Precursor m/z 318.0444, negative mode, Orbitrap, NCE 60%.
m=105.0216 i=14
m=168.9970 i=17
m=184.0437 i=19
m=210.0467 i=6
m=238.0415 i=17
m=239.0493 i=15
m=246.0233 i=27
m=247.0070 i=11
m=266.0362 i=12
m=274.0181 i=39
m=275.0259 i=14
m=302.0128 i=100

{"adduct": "[M-H]-", "neutral_mass": "319.0524", "formula": "C15H11ClFN3O2", "fragments": "302.0128 C14H6ClFN3O2-, 274.0181 C13H6ClFN3O-, 266.0362 C14H5FN3O2-, 238.0415 C13H5FN3O-", "class": "Diazanaphthalenes / Benzodiazines", "smiles": "n1cnc2cc(OC)c(O)cc2c1Nc1ccc(F)c(Cl)c1"}
